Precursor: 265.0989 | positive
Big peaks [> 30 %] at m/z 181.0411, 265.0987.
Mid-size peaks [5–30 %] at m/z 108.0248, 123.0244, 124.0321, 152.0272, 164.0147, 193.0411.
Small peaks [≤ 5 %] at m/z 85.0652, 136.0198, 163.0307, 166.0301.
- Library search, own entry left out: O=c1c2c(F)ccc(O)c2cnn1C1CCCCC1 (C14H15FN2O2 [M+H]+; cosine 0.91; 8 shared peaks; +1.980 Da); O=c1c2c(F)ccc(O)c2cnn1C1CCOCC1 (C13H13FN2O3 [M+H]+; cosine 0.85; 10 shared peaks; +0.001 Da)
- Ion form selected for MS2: [M+H]+
- Computed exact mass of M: 264.0910
- Formulas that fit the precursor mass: C15H17ClO2 (-0.3 ppm), C14H17O3P (+0.4 ppm), C13H13FN2O3 (+2.3 ppm), C10H17ClF4O (+4.6 ppm), C13H16ClF3 (+8.9 ppm); 26 CHNOPSFCl formulas within 10 ppm
- What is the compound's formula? C13H13FN2O3
- Annotated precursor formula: C13H14FN2O3+
- Which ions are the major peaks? 193.0411 C9H6FN2O2+, 181.0411 C8H6FN2O2+, 164.0147 C8H3FNO2+, 85.0652 C5H9O+
- Putative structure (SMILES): O=c1c2c(F)ccc(O)c2cnn1C1CCCOC1
- Which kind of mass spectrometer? Bruker timsTOF Pro 2
- Collision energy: stepped 20/40/60 eV
- CCS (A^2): 152.9
